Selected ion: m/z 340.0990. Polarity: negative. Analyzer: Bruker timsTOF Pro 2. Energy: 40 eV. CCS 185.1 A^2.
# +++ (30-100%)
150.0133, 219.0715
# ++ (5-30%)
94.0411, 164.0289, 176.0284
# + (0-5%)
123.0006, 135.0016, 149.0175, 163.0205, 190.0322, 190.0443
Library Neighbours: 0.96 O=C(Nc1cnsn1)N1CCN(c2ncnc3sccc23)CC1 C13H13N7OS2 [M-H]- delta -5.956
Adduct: [M-H]-
Formula: C15H15N7OS
Fragments: 219.0715 C10H11N4S-, 176.0284 C8H6N3S-, 164.0289 C7H6N3S-, 150.0133 C6H4N3S-, 94.0411 C4H4N3-
Smiles: O=C(Nc1ccncn1)N1CCN(c2ncnc3sccc23)CC1
